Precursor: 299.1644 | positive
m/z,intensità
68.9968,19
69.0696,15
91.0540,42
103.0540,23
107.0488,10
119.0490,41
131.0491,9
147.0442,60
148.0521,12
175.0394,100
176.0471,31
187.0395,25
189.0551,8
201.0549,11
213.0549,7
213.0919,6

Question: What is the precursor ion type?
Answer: [M+H]+
Question: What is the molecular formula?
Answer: C19H22O3
Question: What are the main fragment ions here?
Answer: 176.0471 C10H8O3+, 175.0394 C10H7O3+, 147.0442 C9H7O2+, 119.0490 C8H7O+, 91.0540 C7H7+
Question: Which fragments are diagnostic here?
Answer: 91.0540 = benzyl/tropylium; 69.0696 = prenyl cation
Question: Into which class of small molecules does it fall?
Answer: Prenol lipids / Terpene lactones
Question: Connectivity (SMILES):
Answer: C(C=C(C)C)CC(C)=CCc1cc2ccc(=O)oc2cc1O
Question: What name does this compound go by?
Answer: Ostruthin
Question: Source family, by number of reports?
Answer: Apiaceae
Question: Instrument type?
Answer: Orbitrap ID-X
Question: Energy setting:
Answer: NCE 60
